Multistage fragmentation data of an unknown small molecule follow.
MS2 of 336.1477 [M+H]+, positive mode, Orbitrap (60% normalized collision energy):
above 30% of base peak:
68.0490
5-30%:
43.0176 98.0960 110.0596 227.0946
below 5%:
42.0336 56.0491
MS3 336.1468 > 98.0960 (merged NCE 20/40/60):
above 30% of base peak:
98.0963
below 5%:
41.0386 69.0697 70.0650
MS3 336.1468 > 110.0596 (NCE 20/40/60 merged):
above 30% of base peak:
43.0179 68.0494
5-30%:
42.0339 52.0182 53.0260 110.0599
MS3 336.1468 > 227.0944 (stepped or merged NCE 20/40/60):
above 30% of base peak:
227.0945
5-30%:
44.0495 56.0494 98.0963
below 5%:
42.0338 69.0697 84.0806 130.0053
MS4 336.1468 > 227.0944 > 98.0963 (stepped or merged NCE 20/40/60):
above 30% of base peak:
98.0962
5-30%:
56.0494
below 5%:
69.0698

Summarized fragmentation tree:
C17H23ClN3O2+ -(C11H11ClN2O2)-> C6H12N+
C17H23ClN3O2+ -(C11H15ClN2O)-> C6H8NO+
C17H23ClN3O2+ -(C6H7NO)-> C11H16ClN2O+ -(C5H4ClNO)-> C6H12N+
Question: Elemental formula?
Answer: C17H22ClN3O2
Question: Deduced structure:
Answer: Cc1noc(C)c1CN1CCC(COc2ccncc2Cl)CC1
